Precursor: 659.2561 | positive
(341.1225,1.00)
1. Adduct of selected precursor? [2M+Na]+
2. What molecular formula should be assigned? C15H18N4O4
3. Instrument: Bruker timsTOF Pro 2
4. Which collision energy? 20 eV
5. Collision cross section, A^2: 238.7
